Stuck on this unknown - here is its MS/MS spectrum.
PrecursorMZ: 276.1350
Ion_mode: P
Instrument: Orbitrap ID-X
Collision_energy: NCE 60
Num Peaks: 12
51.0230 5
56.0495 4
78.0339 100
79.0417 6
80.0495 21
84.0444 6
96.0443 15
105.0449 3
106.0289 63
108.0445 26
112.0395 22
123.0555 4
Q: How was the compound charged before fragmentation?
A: [M+H]+
Q: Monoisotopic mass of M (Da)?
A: 275.1270
Q: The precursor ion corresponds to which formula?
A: C14H18N3O3+
Q: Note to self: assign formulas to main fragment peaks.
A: 112.0395 C5H6NO2+; 108.0445 C6H6NO+; 106.0289 C6H4NO+; 96.0443 C5H6NO+; 84.0444 C4H6NO+; 80.0495 C5H6N+; 79.0417 C5H5N+; 78.0339 C5H4N+
Q: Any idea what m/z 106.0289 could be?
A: C6H4NO+
Q: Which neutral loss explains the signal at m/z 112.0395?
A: C9H12N2O
Q: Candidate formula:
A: C14H17N3O3
Q: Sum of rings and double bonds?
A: 8
Q: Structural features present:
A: amide; imide; pyridine
Q: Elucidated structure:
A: CCCN(C(=O)c1cccnc1)C1CC(=O)N(C)C1=O
